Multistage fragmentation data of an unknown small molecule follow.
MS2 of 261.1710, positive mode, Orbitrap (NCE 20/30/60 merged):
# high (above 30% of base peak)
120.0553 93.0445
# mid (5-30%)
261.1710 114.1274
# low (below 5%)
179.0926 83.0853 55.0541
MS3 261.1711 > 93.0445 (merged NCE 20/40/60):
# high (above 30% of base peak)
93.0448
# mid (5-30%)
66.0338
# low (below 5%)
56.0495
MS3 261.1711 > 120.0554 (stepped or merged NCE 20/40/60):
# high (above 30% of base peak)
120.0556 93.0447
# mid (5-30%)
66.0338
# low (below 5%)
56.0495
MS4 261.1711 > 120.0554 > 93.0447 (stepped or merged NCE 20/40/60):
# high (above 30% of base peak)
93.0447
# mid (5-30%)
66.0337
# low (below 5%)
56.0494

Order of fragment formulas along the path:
C14H21N4O+ -(C9H16N2O)-> C5H5N2+
C14H21N4O+ -(C8H15NO)-> C6H6N3+ -(CHN)-> C5H5N2+
What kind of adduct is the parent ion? [M+H]+. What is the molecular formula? C14H20N4O. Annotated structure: CN(C(=O)C1NCc2ncncc21)C1CCCCC1.
